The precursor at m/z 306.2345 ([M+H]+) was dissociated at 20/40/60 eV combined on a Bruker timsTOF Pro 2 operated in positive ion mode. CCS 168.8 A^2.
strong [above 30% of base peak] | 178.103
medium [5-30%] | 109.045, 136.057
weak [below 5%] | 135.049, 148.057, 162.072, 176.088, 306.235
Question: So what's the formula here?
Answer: C18H28FN3
Question: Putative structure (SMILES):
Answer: CC(N)C1CCN(Cc2c(F)cccc2N2CCCC2)CC1
